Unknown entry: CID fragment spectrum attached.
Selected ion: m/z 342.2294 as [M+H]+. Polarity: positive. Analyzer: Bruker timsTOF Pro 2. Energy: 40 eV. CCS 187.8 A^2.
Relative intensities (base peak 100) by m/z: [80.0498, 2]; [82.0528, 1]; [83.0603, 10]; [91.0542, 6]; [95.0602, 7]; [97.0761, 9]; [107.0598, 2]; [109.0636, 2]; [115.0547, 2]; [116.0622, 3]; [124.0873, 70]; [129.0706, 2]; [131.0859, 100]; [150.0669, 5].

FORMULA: C19H27N5O
GROUPS: tertiary amine, urea, benzene ring, pyrazole
SMILES: CN(C)C(CNC(=O)NCc1ccc2c(c1)CCC2)c1cnn(C)c1
